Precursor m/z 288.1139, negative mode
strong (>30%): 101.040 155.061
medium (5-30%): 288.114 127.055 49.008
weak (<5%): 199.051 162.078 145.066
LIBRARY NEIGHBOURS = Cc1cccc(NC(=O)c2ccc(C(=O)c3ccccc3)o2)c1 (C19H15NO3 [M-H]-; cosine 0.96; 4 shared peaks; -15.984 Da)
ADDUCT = [M-H]-
FORMULA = C18H15N3O
FRAGMENTS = 155.061 C10H7N2-
SMILES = O=C(NCc1ccccc1)c1cnnc(-c2ccccc2)c1
INSTRUMENT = Orbitrap ID-X, MSn scans merged into one pseudo-MS2
COLLISION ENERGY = NCE 20/30/40/60 merged
